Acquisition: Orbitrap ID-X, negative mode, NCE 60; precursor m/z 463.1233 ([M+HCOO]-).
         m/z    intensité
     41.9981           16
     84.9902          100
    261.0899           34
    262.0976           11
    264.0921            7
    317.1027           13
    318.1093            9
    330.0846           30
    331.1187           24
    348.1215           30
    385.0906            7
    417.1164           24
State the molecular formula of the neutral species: C20H17F3N4O3. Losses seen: CH2O2 (formic acid from the adduct) to 417.1164. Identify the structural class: Organoheterocyclic compounds > Diazines > Pyrimidines and pyrimidine derivatives. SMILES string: O=C(NCCO)c1cccc(-c2cc(Nc3ccc(OC(F)(F)F)cc3)ncn2)c1. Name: GNF-5.
